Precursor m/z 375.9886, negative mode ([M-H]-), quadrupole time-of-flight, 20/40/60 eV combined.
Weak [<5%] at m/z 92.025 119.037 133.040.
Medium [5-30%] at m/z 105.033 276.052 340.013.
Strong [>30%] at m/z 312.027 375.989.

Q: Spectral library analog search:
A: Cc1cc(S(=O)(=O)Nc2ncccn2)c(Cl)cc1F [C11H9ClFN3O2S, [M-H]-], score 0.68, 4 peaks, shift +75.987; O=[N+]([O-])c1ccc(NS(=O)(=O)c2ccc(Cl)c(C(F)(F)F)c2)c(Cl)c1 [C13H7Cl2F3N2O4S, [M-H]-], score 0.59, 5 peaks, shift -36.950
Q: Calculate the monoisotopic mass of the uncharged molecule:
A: 376.9961
Q: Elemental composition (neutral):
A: C12H7ClF3N5O2S
Q: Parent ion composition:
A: C12H6ClF3N5O2S-
Q: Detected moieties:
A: sulfonamide, benzene ring, pyrimidine, trifluoromethyl, aryl chloride
Q: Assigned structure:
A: O=S(=O)(Nc1nc2ncccn2n1)c1c(Cl)cccc1C(F)(F)F
